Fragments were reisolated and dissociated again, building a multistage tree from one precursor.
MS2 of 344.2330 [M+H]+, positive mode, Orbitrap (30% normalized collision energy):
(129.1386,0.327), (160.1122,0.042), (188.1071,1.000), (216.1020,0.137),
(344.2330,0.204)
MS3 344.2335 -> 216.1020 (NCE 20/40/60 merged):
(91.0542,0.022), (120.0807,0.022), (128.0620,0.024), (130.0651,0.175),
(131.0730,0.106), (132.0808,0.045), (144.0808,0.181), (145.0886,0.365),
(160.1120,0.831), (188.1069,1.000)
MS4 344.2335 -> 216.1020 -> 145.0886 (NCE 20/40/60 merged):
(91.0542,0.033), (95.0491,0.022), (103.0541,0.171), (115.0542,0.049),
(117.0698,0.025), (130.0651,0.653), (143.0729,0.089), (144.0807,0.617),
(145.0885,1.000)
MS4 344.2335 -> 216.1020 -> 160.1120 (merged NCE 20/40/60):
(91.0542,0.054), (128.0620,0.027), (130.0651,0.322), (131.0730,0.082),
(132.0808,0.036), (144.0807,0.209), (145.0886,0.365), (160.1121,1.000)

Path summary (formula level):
C20H30N3O2+ -(C7H16N2)-> C13H14NO2+ -(C3H3O2)-> C10H11N+
C20H30N3O2+ -(C7H16N2)-> C13H14NO2+ -(C2O2)-> C11H14N+
Formula: C20H29N3O2
Class: Organic acids and derivatives > Carboxylic acids and derivatives > Amino acids, peptides, and analogues
Smiles: CCCN1CCN(C(=O)CN2C(=O)C(C)(C)c3cc(C)ccc32)CC1
Name: 3,3,5-TRIMETHYL-1-[2-OXO-2-(4-PROPYLPIPERAZIN-1-YL)ETHYL]-2,3-DIHYDRO-1H-INDOL-2-ONE
